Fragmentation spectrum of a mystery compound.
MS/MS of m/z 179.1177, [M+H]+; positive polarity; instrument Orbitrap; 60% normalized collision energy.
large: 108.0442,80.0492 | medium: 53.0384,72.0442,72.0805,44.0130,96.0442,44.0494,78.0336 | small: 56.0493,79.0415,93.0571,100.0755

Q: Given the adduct [M+H]+, what is the neutral mass? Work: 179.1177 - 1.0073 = 178.1104 Da.
Only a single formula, C10H14N2O, lies within 5 ppm of the measured mass (-1.1 ppm, RDBE 5).
Going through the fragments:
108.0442 C6H6NO+, loss of C4H9N
80.0492 C5H6N+, loss of C5H9NO
72.0805 C4H10N+, loss of C6H5NO
72.0442 C3H6NO+, loss of C7H9N
53.0384 C4H5+, loss of C6H10N2O
Substructures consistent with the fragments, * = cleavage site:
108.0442 *C(=O)c1cccnc1
80.0492 *c1cccnc1
72.0805 *N(CC)CC
The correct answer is Nikethamide, C10H14N2O, SMILES CCN(CC)C(=O)c1cccnc1.
